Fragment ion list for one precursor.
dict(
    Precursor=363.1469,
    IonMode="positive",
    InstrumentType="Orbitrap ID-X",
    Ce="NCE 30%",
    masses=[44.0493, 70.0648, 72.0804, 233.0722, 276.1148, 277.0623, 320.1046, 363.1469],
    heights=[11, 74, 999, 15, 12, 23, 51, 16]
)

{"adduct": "[M+H]+", "formula": "C17H19FN4O4", "groups": "carboxylic acid; tertiary amine; aniline nitrogen; benzene ring; pyridine; piperazine; aryl fluoride", "smiles": "CN1CCN(c2c(F)cc3c(=O)c(C(=O)O)cn4c3c2OCN4C)CC1", "name": "Marbofloxacin"}
